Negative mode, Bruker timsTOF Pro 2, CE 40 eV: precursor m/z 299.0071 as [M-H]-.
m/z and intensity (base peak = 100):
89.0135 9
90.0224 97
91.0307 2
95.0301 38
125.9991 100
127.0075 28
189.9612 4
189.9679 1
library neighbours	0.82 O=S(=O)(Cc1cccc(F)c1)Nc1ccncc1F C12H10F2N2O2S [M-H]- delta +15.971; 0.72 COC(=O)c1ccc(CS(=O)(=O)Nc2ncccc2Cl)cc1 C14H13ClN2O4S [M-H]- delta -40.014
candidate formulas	C12H7ClF6 (+1.1 ppm), C13H8N4OS2 (+1.4 ppm), C16H7F2O2P (-2.7 ppm), C12H10ClFN2O2S (+2.7 ppm); 75 CHNOPSFCl formulas within 10 ppm
formula	C12H10ClFN2O2S
smiles	C(c1cccc(F)c1)S(=O)(=O)Nc1cc(Cl)ccn1
